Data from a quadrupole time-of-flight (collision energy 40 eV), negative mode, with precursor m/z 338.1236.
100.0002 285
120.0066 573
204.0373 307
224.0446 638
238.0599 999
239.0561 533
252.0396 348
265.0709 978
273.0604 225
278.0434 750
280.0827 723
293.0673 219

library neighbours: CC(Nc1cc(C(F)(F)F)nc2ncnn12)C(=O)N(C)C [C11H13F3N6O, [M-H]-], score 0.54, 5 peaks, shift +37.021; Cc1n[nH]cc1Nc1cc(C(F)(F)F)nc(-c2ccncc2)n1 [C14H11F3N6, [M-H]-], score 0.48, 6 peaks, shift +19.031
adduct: [M-H]-
neutral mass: 339.1307
formula: C15H16F3N5O
groups: amide, pyridine, pyrimidine, trifluoromethyl
smiles: CC(Nc1cc(C(F)(F)F)nc(-c2ccncc2)n1)C(=O)N(C)C
